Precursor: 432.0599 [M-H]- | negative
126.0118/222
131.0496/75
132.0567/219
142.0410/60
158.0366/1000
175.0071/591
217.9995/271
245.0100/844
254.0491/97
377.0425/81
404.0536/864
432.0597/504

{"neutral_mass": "433.0666", "candidate_formulas": "C18H11ClF3N7O (+1.4 ppm), C18H22ClFNO4PS (-1.8 ppm), C29H8FN3O (+4.7 ppm), C13H20Cl2F2N5O3P (+5.3 ppm), C13H13F6N5O3S (+6.6 ppm); 290 CHNOPSFCl formulas within 10 ppm", "formula": "C18H11ClF3N7O", "fragments": "245.0100 C10H5ClF3N2-; 175.0071 C9H4ClN2-", "smiles": "c1cc(-n2ncc(C(=O)Nc3ccc(-n4cnnn4)cc3)c2C(F)(F)F)ccc1Cl", "instrument": "Bruker timsTOF Pro 2", "collision_energy": "20/40/60 eV combined", "ccs": "201.1"}
